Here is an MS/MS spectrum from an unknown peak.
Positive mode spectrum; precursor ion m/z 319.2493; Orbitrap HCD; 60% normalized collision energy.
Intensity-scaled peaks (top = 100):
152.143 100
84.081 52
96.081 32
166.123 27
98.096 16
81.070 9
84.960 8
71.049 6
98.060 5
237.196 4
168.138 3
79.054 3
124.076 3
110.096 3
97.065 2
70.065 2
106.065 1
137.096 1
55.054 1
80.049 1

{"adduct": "[M+H]+", "neutral_mass": "318.2420", "precursor_ion": "C18H31N4O+", "fragments": "166.123 C10H16NO+; 152.143 C10H18N+; 98.096 C6H12N+; 96.081 C6H10N+; 84.081 C5H10N+", "diagnostic_ions": "84.081 = tetrahydropyridinium (piperidine type)", "formula": "C18H30N4O", "rdbe": "6", "groups": "amide, tertiary amine, piperidine, pyrrolidine, imidazole", "smiles": "C1CC(CN2CCCC2)CCN1C(=O)CCCn1ccnc1C"}
